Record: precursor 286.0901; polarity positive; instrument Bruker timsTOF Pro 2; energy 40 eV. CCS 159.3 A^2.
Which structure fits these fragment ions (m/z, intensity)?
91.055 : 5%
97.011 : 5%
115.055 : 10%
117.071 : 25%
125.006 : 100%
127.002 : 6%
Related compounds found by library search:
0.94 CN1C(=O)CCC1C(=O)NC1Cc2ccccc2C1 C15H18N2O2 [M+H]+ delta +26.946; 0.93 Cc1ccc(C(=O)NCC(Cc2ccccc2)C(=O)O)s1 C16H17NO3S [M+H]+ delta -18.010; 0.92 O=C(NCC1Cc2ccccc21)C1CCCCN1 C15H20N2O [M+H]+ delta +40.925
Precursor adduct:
[M+H-H2O]+
What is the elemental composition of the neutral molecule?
C16H17NO3S
Notable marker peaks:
91.055 = benzyl/tropylium
Functional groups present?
carboxylic acid, amide, benzene ring, thiophene
Report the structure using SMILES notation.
Cc1ccsc1C(=O)NCC(Cc1ccccc1)C(=O)O
